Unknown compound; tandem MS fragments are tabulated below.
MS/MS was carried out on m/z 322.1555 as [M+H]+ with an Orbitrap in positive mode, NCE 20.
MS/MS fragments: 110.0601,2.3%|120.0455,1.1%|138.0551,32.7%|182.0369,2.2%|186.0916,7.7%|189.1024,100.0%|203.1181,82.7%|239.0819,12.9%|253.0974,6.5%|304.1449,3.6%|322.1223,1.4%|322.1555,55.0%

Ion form [M+H]+; neutral M computed as 322.1555 - 1.0073 = 321.1482.
Tolerance 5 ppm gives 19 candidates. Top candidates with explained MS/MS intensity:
C10H21FN7O2P +1.2 ppm, 100%
C19H19N3O2 +1.5 ppm, 100%
C16H20FN3O3 -2.0 ppm, 90%
C9H17F2N9O2 +2.8 ppm, 99%
Candidate C19H19N3O2 preferred (+1.5 ppm, RDBE 12); candidates such as C10H21FN7O2P achieve the same coverage only with more heteroatom kinds.
Assign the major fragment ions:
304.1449 C19H18N3O+, loss of water (H2O)
203.1181 C12H15N2O+, loss of C7H5NO
189.1024 C11H13N2O+, loss of C8H7NO
186.0916 C12H12NO+, loss of C7H8N2O
Structural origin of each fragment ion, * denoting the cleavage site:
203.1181 *C1CCCCN1C(=O)c1ccc(C)cn1
186.0916 *CCCCC(*)c1nc2ccccc2o1
What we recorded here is 2-[1-(5-methylpyridine-2-carbonyl)piperidin-2-yl]-1,3-benzoxazole, with formula C19H19N3O2 and SMILES Cc1ccc(C(=O)N2CCCCC2c2nc3ccccc3o2)nc1.
Exact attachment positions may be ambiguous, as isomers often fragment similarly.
